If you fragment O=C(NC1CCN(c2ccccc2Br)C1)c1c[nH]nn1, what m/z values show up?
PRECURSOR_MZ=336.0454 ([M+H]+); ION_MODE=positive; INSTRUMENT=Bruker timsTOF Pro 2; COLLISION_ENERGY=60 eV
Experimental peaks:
strong [30-100%]: 154.950 [C6H4Br+]	181.961 [C7H5BrN+]	183.977 [C7H7BrN+]
medium [5-30%]: 77.039 [C6H5+]	96.020 [C3H2N3O+]	104.050 [C7H6N+]	105.058 [C7H7N+]	115.054 [C9H7+]	117.058 [C8H7N+]	130.066 [C9H8N+]	143.074 [C10H9N+]	144.081 [C10H10N+]	182.959	224.008 [C10H11BrN+]
weak [0-5%]: 221.991 [C10H9BrN+]
